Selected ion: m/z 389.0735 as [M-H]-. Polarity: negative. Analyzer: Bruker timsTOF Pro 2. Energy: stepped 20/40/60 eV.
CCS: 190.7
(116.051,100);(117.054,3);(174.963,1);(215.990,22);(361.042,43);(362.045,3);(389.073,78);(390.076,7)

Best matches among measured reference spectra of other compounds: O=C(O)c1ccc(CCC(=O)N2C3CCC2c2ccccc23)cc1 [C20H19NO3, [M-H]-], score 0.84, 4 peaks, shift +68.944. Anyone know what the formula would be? C19H19ClN2O3S. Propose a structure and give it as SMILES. C12CCC(c3ccccc31)N2C(=O)C(C)NS(=O)(=O)c1ccc(Cl)cc1.
